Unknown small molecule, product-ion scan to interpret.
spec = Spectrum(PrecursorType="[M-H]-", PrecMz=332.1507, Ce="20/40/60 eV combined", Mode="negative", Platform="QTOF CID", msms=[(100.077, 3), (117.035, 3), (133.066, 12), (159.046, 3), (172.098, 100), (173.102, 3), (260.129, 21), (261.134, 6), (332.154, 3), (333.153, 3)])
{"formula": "C18H23NO5", "smiles": "C1(C(=O)N(CCC(=O)O)C2CCOCC2)CCOc2ccccc21"}
